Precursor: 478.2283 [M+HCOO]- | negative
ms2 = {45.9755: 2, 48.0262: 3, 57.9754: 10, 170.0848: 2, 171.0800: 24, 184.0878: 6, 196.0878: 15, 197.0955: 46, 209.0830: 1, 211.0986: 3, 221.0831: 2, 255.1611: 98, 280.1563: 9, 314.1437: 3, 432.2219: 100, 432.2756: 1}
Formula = C25H31N5S
Neutral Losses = CH2O2 (formic acid from the adduct) to 432.2219
Smiles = Cc1cccc(CCNC(=S)Nc2ccc3nc(N4CCN(C)CC4)cc(C)c3c2)c1
Name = 3-[4-METHYL-2-(4-METHYLPIPERAZIN-1-YL)QUINOLIN-6-YL]-1-[2-(3-METHYLPHENYL)ETHYL]THIOUREA
Instrument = Orbitrap ID-X, MSn scans merged into one pseudo-MS2
Collision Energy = merged NCE 15/20/40/60
